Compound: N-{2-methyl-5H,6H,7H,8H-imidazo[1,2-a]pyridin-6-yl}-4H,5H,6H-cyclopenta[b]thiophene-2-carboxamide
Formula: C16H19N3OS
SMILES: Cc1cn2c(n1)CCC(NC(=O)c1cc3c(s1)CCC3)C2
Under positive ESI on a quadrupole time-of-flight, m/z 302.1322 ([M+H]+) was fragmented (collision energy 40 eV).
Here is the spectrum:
151.022[100] (C8H7OS+),
135.092[37] (C8H11N2+),
153.103[18],
302.133[17] (C16H20N3OS+),
96.069[6] (C5H8N2+),
133.077[6] (C8H9N2+),
109.077[4] (C6H9N2+),
95.061[3] (C5H7N2+),
120.069[3] (C7H8N2+),
178.098[3] (C9H12N3O+),
123.026[2] (C7H7S+)
Collision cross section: 175.5
